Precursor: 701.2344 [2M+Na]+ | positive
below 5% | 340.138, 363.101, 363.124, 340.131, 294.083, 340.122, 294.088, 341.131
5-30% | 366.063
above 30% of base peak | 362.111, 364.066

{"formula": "C18H17N3O4", "fragments": "362.111 C18H17N3NaO4+", "smiles": "CCOC(=O)c1ccn(-c2cccc(NC(=O)c3ccoc3C)c2)n1", "name": "ethyl 1-[3-(2-methylfuran-3-amido)phenyl]-1H-pyrazole-3-carboxylate", "instrument": "Bruker timsTOF Pro 2", "collision_energy": "40 eV", "ccs": "251.1"}
